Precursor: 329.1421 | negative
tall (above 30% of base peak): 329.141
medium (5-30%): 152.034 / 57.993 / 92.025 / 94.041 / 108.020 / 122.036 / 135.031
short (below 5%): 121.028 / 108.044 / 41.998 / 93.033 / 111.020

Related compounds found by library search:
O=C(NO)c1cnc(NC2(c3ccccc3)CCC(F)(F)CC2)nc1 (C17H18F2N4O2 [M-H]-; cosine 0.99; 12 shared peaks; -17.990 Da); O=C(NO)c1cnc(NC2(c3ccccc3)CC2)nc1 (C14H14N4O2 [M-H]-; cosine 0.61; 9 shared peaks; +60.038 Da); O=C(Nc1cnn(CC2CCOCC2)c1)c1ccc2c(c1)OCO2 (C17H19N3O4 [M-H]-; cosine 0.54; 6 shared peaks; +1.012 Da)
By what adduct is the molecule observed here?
[M-H]-
Chemical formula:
C17H19FN4O2
Structural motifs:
amide, benzene ring, pyrimidine, aryl fluoride
Molecular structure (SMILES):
O=C(NO)c1cnc(NC2(c3cccc(F)c3)CCCCC2)nc1
MS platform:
Orbitrap ID-X
Which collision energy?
NCE 20/45/60 merged
